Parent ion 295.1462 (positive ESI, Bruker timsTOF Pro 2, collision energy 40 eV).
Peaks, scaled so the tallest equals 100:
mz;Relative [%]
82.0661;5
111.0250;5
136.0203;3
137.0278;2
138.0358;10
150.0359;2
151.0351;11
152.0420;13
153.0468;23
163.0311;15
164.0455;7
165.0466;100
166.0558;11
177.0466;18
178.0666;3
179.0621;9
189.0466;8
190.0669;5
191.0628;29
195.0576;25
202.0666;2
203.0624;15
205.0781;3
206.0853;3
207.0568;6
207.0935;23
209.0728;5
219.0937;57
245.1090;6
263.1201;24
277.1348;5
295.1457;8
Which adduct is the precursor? [M+H]+
Write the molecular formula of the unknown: C15H19FN2O3
SMILES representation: CC1(C)CN(c2nc3cc(F)ccc3o2)CC(COC)O1
Substance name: 5-fluoro-2-[6-(methoxymethyl)-2,2-dimethylmorpholin-4-yl]-1,3-benzoxazole
